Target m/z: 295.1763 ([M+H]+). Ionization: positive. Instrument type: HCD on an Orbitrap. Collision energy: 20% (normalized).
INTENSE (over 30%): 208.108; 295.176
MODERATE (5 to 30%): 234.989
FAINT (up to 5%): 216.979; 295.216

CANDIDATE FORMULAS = C12H24F2N4S (+0.2 ppm), C14H22N4O3 (-0.6 ppm), C9H23ClN8O (+2.3 ppm), C11H23FN4O4 (-4.5 ppm); 7 CHNOPSFCl formulas within 5 ppm
FORMULA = C14H22N4O3
PRECURSOR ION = C14H23N4O3+
RDBE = 6
SMILES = Cn1nc(C2CCCOC2)cc1NC(=O)N1CCCCO1
